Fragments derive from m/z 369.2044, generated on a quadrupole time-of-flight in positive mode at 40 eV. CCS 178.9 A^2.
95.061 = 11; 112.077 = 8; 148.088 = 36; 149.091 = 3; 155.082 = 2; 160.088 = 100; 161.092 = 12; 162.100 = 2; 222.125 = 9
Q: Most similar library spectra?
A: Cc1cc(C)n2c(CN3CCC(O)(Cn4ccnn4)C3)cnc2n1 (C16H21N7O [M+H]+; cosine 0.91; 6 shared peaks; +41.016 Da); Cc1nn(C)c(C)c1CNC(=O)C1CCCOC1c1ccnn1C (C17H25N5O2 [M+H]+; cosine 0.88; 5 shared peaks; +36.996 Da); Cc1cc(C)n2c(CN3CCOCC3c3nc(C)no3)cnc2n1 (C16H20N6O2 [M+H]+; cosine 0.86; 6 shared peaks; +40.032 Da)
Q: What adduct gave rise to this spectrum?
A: [M+H]+
Q: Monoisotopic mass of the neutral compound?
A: 368.1961
Q: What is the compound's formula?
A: C19H24N6O2
Q: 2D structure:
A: Cc1cc(C)n2c(CN3CCOC(C)C3c3nc(C4CC4)no3)cnc2n1
